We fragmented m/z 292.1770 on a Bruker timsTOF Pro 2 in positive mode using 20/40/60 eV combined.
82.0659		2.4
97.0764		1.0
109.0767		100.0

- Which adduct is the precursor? [M+H]+
- Mass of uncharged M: 291.1695
- Proposed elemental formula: C14H21N5O2
- Which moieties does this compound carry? tertiary amine; morpholine; pyrazole
- Any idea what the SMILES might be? Cc1noc(C2C(C)OCCN2Cc2cnn(C)c2C)n1
